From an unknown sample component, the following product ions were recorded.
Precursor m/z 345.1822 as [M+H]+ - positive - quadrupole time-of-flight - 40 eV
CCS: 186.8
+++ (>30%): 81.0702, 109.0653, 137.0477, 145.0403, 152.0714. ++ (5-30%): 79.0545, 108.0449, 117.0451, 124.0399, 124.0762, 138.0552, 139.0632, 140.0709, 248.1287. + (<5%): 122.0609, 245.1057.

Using [M+H]+, the arithmetic 345.1822 - 1.0073 gives 344.1749 Da for M.
The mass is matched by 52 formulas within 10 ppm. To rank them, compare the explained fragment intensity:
C19H24N2O4 +3.8 ppm, 100%
C13H25N6O3P +6.8 ppm, 92%
C12H24N8O2S +1.8 ppm, 90%
Formula C19H24N2O4 matches the most product ion signal (+3.8 ppm, 9 rings plus double bonds).
The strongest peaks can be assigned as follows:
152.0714 C8H10NO2+, loss of C11H15NO2
145.0403 C8H5N2O+, loss of C11H20O3
139.0632 C7H9NO2+, loss of C12H16NO2
138.0552 C7H8NO2+, loss of C12H17NO2
137.0477 C7H7NO2+, loss of C12H18NO2
109.0653 C7H9O+, loss of C12H16N2O3
81.0702 C6H9+, loss of C13H16N2O4
Substructure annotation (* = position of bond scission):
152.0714 *COc1cc(N*)ccc1OC
139.0632 *Nc1ccc(OC)c(O*)c1
138.0552 *Nc1ccc(OC)c(O*)c1
137.0477 *Nc1ccc(OC)c(O*)c1
With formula C19H24N2O4, the structure that explains the spectrum is c1cc(NC(=O)C2C3CCCC32)cc(OCC(=O)NC2CC2)c1OC.
